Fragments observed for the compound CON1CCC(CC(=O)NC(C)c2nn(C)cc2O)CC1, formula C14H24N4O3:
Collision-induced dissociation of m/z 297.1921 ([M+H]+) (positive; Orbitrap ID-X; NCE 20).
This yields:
short (<5%): 297.1922 [C14H25N4O3+]. medium (5-30%): 156.1018 [C8H14NO2+] / 173.1285 [C8H17N2O2+]. tall (>30%): 125.0709 [C6H9N2O+].
